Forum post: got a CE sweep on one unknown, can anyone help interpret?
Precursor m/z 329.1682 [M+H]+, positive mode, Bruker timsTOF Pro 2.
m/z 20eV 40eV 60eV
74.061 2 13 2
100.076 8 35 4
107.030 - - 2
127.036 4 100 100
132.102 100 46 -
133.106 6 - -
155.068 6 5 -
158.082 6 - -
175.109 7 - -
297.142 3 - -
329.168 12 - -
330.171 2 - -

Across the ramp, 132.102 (C6H14NO2+) is the base peak at the low end and 127.036 (C7H5F2+) at the high end.
{"fragments": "132.102 C6H14NO2+; 127.036 C7H5F2+; 100.076 C5H10NO+; 74.061 C3H8NO+", "formula": "C16H22F2N2O3", "smiles": "CCC(NC(=O)N1CCOC(COC)C1)c1ccc(F)cc1F"}
